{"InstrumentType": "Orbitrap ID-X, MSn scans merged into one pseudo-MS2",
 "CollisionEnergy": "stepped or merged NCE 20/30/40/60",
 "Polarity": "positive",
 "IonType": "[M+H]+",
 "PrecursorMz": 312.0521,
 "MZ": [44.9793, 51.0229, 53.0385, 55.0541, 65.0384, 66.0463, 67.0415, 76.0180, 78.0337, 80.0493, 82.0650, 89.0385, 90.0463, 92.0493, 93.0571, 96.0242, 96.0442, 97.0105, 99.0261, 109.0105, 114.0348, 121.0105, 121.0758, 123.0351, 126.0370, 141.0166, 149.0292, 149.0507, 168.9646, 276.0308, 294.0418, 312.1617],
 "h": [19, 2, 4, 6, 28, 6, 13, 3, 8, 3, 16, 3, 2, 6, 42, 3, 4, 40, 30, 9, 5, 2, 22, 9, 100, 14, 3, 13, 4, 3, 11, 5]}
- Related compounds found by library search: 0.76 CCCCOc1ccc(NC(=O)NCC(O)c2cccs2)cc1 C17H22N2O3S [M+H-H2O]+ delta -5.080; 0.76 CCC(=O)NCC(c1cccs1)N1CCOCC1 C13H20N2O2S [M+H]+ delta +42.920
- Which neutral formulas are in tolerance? C11H10ClF4N3O (-0.1 ppm), C14H14FNO2S2 (-0.6 ppm), C9H14F5NOS2 (+3.6 ppm); 34 CHNOPSFCl formulas within 5 ppm
- Based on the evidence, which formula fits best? C14H14FNO2S2
- Parent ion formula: C14H15FNO2S2+
- Candidate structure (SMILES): O=C(CSc1ccc(F)cc1)NCC(O)c1ccsc1
